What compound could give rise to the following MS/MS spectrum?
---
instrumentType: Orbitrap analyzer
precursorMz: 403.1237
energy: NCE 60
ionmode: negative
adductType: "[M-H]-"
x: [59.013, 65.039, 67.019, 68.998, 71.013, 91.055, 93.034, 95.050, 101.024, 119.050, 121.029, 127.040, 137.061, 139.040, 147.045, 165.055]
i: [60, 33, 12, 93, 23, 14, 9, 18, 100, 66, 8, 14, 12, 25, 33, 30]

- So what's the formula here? C17H24O11
- Chemical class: Lipids and lipid-like molecules > Prenol lipids > Terpene glycosides
- In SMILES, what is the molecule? COC(=O)C1=COC(OC2OC(CO)C(O)C(O)C2O)C2C(C(=O)O)CCC12
- What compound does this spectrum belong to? 11-Methylforsythide
